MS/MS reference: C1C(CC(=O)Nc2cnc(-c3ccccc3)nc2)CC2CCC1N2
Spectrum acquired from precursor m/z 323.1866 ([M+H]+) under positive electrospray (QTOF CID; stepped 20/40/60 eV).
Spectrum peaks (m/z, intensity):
strong (>30%): 152.107 [C9H14NO+] 172.087 [C10H10N3+] 323.187 [C19H23N4O+]
medium (5-30%): 91.055 [C7H7+] 93.070 [C7H9+] 143.061 145.076 306.161 [C19H20N3O+]
